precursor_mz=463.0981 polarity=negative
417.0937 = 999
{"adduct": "[M+HCOO]-", "formula": "C19H23BrN4O2", "fragments": "417.0937 C19H22BrN4O2-", "neutral_losses": "CH2O2 (formic acid from the adduct) to 417.0937", "smiles": "NC(=O)C1CCCN1C1CCN(C(=O)c2cc3c(Br)cccc3[nH]2)CC1", "instrument": "Orbitrap ID-X", "collision_energy": "NCE 15"}
